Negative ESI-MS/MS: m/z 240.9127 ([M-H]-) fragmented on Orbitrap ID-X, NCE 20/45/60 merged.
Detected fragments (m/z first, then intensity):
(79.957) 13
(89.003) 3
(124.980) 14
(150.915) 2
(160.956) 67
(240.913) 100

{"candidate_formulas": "C5H4ClO5PS (-2.4 ppm), C7H5Cl2FS2 (+2.5 ppm), C6H4Cl2O4S (-3.1 ppm)", "formula": "C6H4Cl2O4S", "diagnostic_ions": "79.957 = SO3 radical anion", "class": "Benzene and substituted derivatives / Benzenesulfonic acids and derivatives", "groups": "phenol; sulfonic acid; benzene ring; aryl chloride", "smiles": "O=S(=O)(O)c1cc(Cl)cc(Cl)c1O"}
